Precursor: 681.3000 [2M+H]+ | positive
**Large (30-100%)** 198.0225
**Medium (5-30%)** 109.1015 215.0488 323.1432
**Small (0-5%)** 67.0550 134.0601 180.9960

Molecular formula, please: C16H24N2O4S. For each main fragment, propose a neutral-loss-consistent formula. 198.0225 C8H8NO3S+, 180.9960 C8H5O3S+, 109.1015 C8H13+. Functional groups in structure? amide; alcohol; sulfonamide; benzene ring. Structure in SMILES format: Cc1c(C(=O)NCC2(O)CCCCCC2)cccc1S(N)(=O)=O. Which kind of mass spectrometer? Bruker timsTOF Pro 2. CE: 60 eV. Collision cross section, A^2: 258.4.
